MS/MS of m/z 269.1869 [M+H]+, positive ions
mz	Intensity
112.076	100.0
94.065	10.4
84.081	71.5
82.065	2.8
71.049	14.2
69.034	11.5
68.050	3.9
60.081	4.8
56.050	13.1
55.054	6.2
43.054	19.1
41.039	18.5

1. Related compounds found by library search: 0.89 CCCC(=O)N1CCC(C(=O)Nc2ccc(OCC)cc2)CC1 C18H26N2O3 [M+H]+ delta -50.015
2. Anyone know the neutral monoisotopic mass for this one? 268.1787
3. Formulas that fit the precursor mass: C11H25FN2O4 (-0.8 ppm), C7H24N8OS (+0.9 ppm), C14H24N2O3 (+3.5 ppm); 4 CHNOPSFCl formulas within 5 ppm
4. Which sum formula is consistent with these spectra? C14H24N2O3
5. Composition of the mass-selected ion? C14H25N2O3+
6. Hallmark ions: 84.081 = tetrahydropyridinium (piperidine type)
7. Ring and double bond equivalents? 4
8. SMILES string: CCCNC(=O)C1CCN(C(=O)C2CCOC2)CC1
9. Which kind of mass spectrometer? Orbitrap ID-X
10. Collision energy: 60% (normalized)
